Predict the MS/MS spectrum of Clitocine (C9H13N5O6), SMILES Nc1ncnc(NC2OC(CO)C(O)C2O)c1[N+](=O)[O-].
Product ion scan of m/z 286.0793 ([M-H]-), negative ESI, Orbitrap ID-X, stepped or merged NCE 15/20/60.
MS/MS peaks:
msms <- data.frame(mz = c(41.998, 65.014, 68.025, 69.009, 80.025, 85.004, 92.025, 93.020, 107.036, 111.031, 122.047, 123.031, 127.026, 132.031, 134.047, 138.042, 150.042, 154.037, 196.047, 286.079),
  intensity = c(0.162, 0.069, 0.131, 0.100, 0.112, 0.086, 0.233, 0.337, 0.517, 0.200, 0.077, 0.135, 0.176, 0.068, 0.406, 0.936, 0.386, 0.450, 1.000, 0.361))
